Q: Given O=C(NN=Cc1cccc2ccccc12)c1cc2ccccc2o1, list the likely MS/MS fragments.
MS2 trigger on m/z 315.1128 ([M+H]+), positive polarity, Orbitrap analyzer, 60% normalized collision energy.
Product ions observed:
{89.0383 = 12 C7H5+ / 91.0539 = 38 C7H7+ / 119.0489 = 15 C8H7O+ / 127.0541 = 14 C10H7+ / 145.0283 = 92 C9H5O2+ / 145.0646 = 63 / 154.0650 = 100 C11H8N+ / 155.0602 = 93}
